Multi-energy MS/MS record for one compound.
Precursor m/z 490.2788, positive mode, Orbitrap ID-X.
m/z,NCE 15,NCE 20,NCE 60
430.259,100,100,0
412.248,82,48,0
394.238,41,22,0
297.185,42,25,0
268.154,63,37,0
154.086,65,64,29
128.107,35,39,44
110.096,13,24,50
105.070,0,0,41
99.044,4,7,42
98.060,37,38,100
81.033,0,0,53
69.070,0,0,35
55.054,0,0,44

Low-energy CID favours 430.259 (C25H36NO5+), whereas high-energy CID favours 98.060 (C5H8NO+).
Precursor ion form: [M+H-H2O]+. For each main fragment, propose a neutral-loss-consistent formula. 430.259 C25H36NO5+; 412.248 C25H34NO4+; 394.238 C25H32NO3+; 297.185 C20H25O2+; 268.154 C14H22NO4+; 154.086 C8H12NO2+; 128.107 C7H14NO+; 110.096 C7H12N+. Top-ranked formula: C27H41NO8. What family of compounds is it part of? Lipids and lipid-like molecules / Fatty Acyls. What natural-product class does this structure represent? Fatty acids / Fatty amides. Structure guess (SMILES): CC(=O)OC(C)C=CC(=O)NC1CC(C)C(CC=C(C)C=CC2OC(C)(O)CC3(CO3)C2O)OC1C.
